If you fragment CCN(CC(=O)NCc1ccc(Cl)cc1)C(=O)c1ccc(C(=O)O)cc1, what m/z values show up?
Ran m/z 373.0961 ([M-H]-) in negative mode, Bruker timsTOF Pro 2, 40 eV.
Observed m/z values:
|mz|Height|
|---:|---:|
|77.040|51|
|97.005|23|
|120.044|4|
|131.038|20|
|132.046|12|
|133.053|28|
|134.060|25|
|148.077|100|
|159.031|5|
|160.041|8|
|160.077|29|
|162.092|6|
|166.007|11|
|182.037|4|
|222.020|95|
|223.028|24|
|244.052|5|
|251.057|5|
|301.075|22|
CCS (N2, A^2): 191.2
